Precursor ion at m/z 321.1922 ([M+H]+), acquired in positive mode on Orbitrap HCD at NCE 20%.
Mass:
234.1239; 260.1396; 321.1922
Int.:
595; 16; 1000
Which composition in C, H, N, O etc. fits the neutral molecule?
C16H24N4O3
Which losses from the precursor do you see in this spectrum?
C4H9NO (morpholine) to 234.1239
Proposed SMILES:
O=C(c1ccc(N2CCN(CCO)CC2)nc1)N1CCOCC1
